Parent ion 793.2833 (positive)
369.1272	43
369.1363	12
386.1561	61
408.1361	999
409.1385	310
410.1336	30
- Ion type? [2M+Na]+
- Which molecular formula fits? C20H23N3O3S
- Which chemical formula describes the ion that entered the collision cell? C40H46N6NaO6S2+
- Instrument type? Bruker timsTOF Pro 2
- Collision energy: 40 eV
- Collision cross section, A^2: 270.8
